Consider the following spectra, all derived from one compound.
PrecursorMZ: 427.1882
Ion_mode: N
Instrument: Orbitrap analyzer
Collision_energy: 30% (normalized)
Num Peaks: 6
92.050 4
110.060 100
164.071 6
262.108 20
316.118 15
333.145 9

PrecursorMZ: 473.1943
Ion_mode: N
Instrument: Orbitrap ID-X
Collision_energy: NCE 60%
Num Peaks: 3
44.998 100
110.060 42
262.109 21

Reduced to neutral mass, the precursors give 428.1955 from 427.1882 as [M-H]-, 428.1961 from 473.1943 as [M+HCOO]-.
- What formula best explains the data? C24H24N6O2
- Formula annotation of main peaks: from the [M-H]- precursor, 333.145 C18H17N6O-, 316.118 C18H14N5O-, 262.108 C15H12N5-, 164.071 C9H10NO2-, 110.060 C6H8NO-
- Suggested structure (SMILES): Cc1ccc(CNC(=O)CCc2nnc3c4cc(-c5ccc(C)c(C)c5)nn4ccn23)o1
